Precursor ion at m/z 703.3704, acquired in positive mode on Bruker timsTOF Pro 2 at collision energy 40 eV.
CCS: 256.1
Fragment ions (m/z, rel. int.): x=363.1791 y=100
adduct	[2M+Na]+
formula	C19H24N4O2
fragments	363.1791 C19H24N4NaO2+
